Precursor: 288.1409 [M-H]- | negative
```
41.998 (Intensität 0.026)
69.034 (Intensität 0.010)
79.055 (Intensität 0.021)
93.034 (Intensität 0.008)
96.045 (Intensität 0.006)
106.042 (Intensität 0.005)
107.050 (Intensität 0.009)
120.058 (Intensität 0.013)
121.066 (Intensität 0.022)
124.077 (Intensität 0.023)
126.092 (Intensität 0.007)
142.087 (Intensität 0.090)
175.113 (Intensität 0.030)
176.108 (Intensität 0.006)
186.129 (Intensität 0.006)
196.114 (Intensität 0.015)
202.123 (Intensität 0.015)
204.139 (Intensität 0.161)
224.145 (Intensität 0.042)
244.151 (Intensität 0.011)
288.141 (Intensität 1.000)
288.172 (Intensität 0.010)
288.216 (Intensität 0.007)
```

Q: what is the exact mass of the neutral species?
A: 289.1489
Q: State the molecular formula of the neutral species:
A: C14H21F2NO3
Q: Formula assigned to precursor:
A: C14H20F2NO3-
Q: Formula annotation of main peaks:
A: 224.145 C13H19FNO-; 204.139 C13H18NO-; 142.087 C7H12NO2-
Q: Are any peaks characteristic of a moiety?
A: 41.998 = cyanate
Q: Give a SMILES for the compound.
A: O=C(O)CC1CCN(C(=O)C2CCC(F)(F)CC2)CC1
Q: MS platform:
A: Orbitrap ID-X, MSn scans merged into one pseudo-MS2
Q: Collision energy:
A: NCE 20/40/45/60 merged
